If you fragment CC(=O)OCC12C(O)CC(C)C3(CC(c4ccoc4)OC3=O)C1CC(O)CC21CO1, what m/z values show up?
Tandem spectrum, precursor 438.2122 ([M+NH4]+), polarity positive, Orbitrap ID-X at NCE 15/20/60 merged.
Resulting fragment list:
strong (>30%): 297.1490 [C19H21O3+] 325.1439 [C20H21O4+] 343.1543 [C20H23O5+] 361.1649 [C20H25O6+]
medium (5-30%): 81.0333 [C5H5O+] 157.1013 251.1432 279.1385 [C19H19O2+]
